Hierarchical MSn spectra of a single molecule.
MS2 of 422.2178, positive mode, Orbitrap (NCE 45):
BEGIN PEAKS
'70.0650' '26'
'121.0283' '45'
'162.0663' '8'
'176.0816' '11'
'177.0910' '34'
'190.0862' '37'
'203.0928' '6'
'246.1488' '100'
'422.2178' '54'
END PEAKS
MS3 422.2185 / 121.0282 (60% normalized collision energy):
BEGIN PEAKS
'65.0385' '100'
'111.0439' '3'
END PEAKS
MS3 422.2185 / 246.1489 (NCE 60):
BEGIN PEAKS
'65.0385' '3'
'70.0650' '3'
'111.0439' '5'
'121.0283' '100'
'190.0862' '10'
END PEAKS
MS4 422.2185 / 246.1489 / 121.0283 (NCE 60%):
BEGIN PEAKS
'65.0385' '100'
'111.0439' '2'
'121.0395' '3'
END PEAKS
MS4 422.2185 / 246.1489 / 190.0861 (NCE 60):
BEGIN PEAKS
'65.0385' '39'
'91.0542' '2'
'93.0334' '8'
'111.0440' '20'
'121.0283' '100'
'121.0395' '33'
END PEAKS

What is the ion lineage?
C23H28N5O3+, minus C16H23N5O gives C7H5O2+
C23H28N5O3+, minus C8H8N4O gives C15H20NO2+, minus C8H15N gives C7H5O2+
C23H28N5O3+, minus C8H8N4O gives C15H20NO2+, minus C4H8 gives C11H12NO2+
Q: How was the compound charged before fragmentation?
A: [M+H]+
Q: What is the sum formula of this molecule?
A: C23H27N5O3
Q: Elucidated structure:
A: C1CN(c2nc3ccncc3n(C)c2=O)CCN1C(=O)c1ccc(OCCCC)cc1
Q: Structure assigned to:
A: 2-[4-(4-BUTOXYBENZOYL)PIPERAZIN-1-YL]-4-METHYL-3H,4H-PYRIDO[3,4-B]PYRAZIN-3-ONE
